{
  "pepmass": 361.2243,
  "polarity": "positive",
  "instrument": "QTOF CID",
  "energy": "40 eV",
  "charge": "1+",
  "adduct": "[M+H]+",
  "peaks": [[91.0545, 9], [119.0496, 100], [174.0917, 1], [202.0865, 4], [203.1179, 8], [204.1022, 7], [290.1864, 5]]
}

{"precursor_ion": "C19H29N4O3+", "diagnostic_ions": "91.0545 = benzyl/tropylium", "formula": "C19H28N4O3", "smiles": "CCNC(=O)N1CCN(C(=O)c2cccc(CN3CCOCC3)c2)CC1"}
